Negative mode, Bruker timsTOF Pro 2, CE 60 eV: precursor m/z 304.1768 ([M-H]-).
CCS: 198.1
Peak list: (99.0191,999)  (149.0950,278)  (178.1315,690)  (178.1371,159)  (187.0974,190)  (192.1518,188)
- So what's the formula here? C15H23N5O2
- Elucidated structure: CC(C)c1cc(NCCN2C(=O)CNC2=O)nc(C(C)C)n1
